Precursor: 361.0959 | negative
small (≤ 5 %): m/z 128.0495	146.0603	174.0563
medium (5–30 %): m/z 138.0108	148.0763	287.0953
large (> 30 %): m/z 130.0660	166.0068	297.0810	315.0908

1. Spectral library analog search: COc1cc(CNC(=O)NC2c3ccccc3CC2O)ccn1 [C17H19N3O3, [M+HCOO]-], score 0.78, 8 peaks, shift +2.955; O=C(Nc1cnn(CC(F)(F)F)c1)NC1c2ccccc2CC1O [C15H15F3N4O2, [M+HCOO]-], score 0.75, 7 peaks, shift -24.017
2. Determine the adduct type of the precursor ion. [M+HCOO]-
3. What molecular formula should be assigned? C17H17ClN2O2
4. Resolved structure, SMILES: O=C(NCc1cccc(Cl)c1)NC1c2ccccc2CC1O
5. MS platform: Bruker timsTOF Pro 2
6. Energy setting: 20/40/60 eV combined
7. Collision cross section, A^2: 187.8
